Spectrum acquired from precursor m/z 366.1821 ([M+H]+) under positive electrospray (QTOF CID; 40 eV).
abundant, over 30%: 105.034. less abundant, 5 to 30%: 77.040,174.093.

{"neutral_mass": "365.1739", "formula": "C21H23N3O3", "smiles": "C1CCC(C(=O)NCCNC(=O)c2ccccc2)N1C(=O)c1ccccc1"}
